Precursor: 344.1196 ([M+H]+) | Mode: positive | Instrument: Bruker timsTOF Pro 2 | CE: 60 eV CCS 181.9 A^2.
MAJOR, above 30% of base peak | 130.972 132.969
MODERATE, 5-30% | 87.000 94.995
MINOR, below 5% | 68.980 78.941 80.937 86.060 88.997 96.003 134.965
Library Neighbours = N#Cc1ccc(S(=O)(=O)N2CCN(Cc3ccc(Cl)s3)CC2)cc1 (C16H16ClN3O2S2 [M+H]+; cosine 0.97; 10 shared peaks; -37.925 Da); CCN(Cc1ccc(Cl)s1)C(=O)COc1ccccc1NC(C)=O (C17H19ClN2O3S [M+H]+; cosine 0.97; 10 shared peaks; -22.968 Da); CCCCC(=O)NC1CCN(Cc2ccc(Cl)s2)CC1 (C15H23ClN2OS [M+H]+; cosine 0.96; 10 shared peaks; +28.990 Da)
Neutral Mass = 343.1121
Formula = C15H22ClN3O2S
Smiles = CC(=O)NCCNC(=O)C1CCN(Cc2ccc(Cl)s2)CC1
